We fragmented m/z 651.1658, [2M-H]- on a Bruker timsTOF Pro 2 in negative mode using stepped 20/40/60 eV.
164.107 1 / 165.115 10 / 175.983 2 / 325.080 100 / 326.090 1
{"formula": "C13H18N4O2S2", "fragments": "325.080 C13H17N4O2S2-, 165.115 C8H13N4-", "smiles": "Cc1nc(C2CCN(S(=O)(=O)c3ccc(C)s3)CC2)n[nH]1"}
